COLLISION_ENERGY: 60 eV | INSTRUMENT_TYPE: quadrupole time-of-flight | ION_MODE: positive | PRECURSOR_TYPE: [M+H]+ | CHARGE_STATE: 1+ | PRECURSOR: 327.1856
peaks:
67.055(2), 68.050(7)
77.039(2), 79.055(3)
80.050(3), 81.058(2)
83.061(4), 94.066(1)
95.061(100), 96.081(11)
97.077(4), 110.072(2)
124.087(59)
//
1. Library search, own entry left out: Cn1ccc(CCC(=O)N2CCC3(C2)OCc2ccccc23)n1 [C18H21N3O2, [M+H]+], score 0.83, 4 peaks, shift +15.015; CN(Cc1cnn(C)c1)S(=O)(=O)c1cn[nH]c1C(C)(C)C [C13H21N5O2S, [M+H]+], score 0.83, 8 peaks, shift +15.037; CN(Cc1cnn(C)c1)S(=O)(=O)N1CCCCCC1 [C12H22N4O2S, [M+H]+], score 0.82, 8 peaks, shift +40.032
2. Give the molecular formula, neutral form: C15H26N4O2S
3. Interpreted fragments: 124.087 C6H10N3+, 96.081 C6H10N+, 95.061 C5H7N2+
4. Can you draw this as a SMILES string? CC(C)CN(Cc1cnn(C)c1)S(=O)(=O)N1CC2CCC1C2
